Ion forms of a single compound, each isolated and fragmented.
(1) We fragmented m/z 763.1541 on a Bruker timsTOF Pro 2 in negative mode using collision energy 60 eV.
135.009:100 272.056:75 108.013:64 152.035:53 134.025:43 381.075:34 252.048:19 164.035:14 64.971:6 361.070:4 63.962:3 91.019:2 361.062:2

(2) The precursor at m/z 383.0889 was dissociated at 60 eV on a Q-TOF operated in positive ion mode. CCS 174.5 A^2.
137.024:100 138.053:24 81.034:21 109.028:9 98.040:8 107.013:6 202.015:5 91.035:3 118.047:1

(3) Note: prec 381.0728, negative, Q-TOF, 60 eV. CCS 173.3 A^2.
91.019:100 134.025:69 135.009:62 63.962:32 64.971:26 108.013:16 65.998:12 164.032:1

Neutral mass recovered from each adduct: 382.0807 from 763.1541 as [2M-H]-, 382.0816 from 383.0889 as [M+H]+, 382.0801 from 381.0728 as [M-H]-.
{"formula": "C14H17F3N2O5S", "fragments": "from the [2M-H]- precursor, 164.035 C6H8F2NS-; 152.035 C5H8F2NS-; 135.009 C7H3O3-; 108.013 C2H6NO2S-; 64.971 HO2S-", "smiles": "CN(C)S(=O)(=O)C1CN(C(=O)c2c(O)cccc2O)CC1C(F)(F)F", "name": "rac-(3R,4R)-1-(2,6-dihydroxybenzoyl)-N,N-dimethyl-4-(trifluoromethyl)pyrrolidine-3-sulfonamide"}
